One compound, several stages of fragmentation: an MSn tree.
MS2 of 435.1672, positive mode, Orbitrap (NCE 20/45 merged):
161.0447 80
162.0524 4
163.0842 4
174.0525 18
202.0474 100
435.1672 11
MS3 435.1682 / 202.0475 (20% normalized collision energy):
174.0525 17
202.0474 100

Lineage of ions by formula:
C18H28N4NaO5S+, minus C9H19N3O2S gives C9H9NNaO3+
{"adduct": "[M+Na]+", "formula": "C18H28N4O5S", "smiles": "O=S(=O)(N1CCCC1)N1CCCN(C(=O)COc2cn(C)c(C)cc2=O)CC1"}
